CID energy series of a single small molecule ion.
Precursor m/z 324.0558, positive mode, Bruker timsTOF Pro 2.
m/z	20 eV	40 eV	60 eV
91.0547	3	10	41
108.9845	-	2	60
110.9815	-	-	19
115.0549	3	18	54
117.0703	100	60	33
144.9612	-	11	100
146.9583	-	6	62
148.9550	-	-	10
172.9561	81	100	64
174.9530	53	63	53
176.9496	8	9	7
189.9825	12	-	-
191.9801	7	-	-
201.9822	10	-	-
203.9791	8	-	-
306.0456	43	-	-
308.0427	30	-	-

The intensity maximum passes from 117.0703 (C9H9+) at low energy to 144.9612 (C6H3Cl2+) at high energy.
Question: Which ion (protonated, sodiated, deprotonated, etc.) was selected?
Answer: [M+H]+
Question: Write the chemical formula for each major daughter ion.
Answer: 306.0456 C16H14Cl2NO+, 189.9825 C7H6Cl2NO+, 172.9561 C7H3Cl2O+, 144.9612 C6H3Cl2+, 117.0703 C9H9+, 115.0549 C9H7+, 108.9845 C6H2Cl+, 91.0547 C7H7+
Question: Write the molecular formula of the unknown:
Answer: C16H15Cl2NO2
Question: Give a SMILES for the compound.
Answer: O=C(NCC(O)Cc1ccccc1)c1c(Cl)cccc1Cl
Question: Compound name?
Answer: 2,6-dichloro-N-(2-hydroxy-3-phenylpropyl)benzamide
